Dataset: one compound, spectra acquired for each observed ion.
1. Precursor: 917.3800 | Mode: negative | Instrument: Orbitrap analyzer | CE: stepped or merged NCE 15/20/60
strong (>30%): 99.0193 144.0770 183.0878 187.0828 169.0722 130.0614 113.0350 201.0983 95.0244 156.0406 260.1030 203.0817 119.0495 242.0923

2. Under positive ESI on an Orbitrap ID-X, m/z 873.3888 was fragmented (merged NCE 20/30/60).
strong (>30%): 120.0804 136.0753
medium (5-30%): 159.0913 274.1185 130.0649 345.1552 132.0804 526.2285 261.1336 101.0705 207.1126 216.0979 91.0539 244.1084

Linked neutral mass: 872.3818 from 917.3800 as [M+HCOO]-; 872.3815 from 873.3888 as [M+H]+
{"formula": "C42H52N10O11", "fragments": "from the [M+H]+ precursor, 345.1552 C17H21N4O4+, 159.0913 C10H11N2+, 136.0753 C8H10NO+, 130.0649 C9H8N+, 120.0804 C8H10N+", "smiles": "CC(NC(=O)CN)C(=O)NC(CO)C(=O)NC(Cc1ccccc1)C(=O)NC(Cc1ccc(O)cc1)C(=O)NC(CO)C(=O)NC(Cc1c[nH]c2ccccc12)C(=O)NCC(N)=O", "name": "Leucokinin VIII"}
